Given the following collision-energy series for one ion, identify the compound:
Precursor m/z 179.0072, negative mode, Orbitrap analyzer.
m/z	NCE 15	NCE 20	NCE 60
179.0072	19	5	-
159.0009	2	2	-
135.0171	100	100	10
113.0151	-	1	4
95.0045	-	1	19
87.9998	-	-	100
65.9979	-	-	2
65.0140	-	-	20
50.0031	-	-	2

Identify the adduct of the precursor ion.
[M-H]-
State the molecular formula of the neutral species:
C5H3F3N2O2
Give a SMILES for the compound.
OC(=O)c1nc[nH]c1C(F)(F)F
